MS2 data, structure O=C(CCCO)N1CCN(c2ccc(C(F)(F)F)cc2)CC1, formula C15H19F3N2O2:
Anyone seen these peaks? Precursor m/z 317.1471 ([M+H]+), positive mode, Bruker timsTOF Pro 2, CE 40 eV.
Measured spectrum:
intense, above 30% of base peak: [188.069 231.110]
moderate, 5-30%: [69.033 87.044 112.075 119.073 172.037 214.083 215.081 229.095 257.090 299.136]
Ion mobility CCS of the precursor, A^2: 176.5
